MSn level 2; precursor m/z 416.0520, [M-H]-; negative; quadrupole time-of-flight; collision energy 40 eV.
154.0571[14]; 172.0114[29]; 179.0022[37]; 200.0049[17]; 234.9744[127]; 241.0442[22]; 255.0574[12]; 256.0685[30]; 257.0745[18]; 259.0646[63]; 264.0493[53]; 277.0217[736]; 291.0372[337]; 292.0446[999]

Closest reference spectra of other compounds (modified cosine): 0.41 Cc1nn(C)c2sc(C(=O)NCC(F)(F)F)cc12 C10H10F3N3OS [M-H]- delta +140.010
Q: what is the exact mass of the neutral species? 417.0584
Formulas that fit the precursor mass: C10H17Cl2F4N5O4 (-0.2 ppm), C16H20ClN3O4S2 (+2.2 ppm), C11H13Cl2F4N9 (-3.4 ppm), C18H18ClF2NO4S (-4.9 ppm), C14H19ClF2NO7P (+8.9 ppm); 250 CHNOPSFCl formulas within 10 ppm
Molecular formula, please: C16H20ClN3O4S2
Peak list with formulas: 291.0372 C14H12ClN2OS-; 277.0217 C13H10ClN2OS-; 234.9744 C10H4ClN2OS-
2D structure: CON(C)S(=O)(=O)c1cc(C(=O)Nc2nc(C(C)(C)C)cs2)ccc1Cl
